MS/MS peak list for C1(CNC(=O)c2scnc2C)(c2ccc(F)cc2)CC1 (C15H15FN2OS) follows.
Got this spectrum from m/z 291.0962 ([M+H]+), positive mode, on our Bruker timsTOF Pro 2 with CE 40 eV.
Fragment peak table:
strong (>30%): 100.023 143.028
medium (5-30%): 73.012 109.045 [C7H6F+] 121.046 [C8H6F+] 126.002 [C5H4NOS+]
weak (<5%): 98.007 99.015 101.040 149.077 [C10H10F+] 291.097 [C15H16FN2OS+]
CCS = 169.8
